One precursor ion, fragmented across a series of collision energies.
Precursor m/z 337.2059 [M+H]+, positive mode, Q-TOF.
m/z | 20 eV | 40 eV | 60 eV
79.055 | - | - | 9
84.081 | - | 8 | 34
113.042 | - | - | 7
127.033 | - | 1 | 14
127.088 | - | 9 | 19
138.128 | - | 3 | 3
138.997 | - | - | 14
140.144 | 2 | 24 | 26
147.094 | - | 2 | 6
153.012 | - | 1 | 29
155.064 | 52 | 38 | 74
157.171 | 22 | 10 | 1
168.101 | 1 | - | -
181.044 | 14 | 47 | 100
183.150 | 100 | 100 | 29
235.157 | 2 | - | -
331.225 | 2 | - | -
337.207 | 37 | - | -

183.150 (C10H19N2O+) is most intense at low collision energy but is overtaken by 181.044 (C8H9N2OS+) at high collision energy.
Fragments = 183.150 C10H19N2O+, 181.044 C8H9N2OS+, 157.171 C9H21N2+, 155.064 C7H11N2S+, 153.012 C6H5N2OS+, 140.144 C9H18N+, 138.997 C5H3N2OS+, 127.088 C6H11N2O+
Formula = C17H28N4OS
Smiles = CC(C)CN1CCC(NC(=O)Nc2nc3c(s2)CCCC3)CC1
